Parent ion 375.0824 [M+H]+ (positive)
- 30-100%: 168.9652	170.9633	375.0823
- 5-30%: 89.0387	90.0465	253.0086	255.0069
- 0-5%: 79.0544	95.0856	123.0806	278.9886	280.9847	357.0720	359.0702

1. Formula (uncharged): C17H19BrN4O
2. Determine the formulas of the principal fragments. 253.0086 C9H10BrN4+, 168.9652 C7H6Br+, 123.0806 C8H11O+, 90.0465 C7H6+, 89.0387 C7H5+
3. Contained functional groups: amide, benzene ring, aryl bromide
4. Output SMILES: O=C(Nc1ncn(Cc2cccc(Br)c2)n1)C1CC12CCCC2
5. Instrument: Bruker timsTOF Pro 2
6. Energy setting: stepped 20/40/60 eV
7. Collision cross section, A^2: 190.4
